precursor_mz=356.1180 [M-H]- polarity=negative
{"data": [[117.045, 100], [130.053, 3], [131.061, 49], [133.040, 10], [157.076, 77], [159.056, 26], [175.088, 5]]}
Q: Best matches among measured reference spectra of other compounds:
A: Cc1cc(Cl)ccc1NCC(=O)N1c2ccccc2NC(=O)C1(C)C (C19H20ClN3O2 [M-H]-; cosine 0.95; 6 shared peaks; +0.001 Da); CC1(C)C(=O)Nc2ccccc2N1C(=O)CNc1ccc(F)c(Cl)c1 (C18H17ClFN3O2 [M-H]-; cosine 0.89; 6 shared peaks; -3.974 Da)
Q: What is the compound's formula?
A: C19H20ClN3O2
Q: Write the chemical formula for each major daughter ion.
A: 159.056 C9H7N2O-, 157.076 C10H9N2-, 133.040 C7H5N2O-, 131.061 C8H7N2-, 117.045 C7H5N2-
Q: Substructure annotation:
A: amide; lactam; aniline nitrogen; benzene ring; aryl chloride
Q: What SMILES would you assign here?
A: Cc1c(Cl)cccc1NCC(=O)N1c2ccccc2NC(=O)C1(C)C
Q: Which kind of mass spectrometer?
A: Bruker timsTOF Pro 2
Q: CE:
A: 60 eV
Q: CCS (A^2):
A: 188.0
